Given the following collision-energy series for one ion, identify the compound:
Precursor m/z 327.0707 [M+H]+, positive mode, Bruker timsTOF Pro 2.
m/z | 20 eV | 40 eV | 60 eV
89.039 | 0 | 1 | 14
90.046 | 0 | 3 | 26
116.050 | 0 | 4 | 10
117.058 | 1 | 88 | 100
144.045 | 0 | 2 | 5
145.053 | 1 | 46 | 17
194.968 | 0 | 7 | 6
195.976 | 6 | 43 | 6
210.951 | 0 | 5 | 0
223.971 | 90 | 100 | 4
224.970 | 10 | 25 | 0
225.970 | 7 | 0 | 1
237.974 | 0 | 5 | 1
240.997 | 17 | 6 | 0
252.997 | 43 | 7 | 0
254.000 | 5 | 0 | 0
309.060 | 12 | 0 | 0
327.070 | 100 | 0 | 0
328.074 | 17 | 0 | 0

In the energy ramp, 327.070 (C14H20BrN2O2+) starts as the base peak and 117.058 (C8H7N+) ends as it.
FORMULA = C14H19BrN2O2
SMILES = CC(C)C(O)CNC(=O)c1cc(Br)cnc1C1CC1
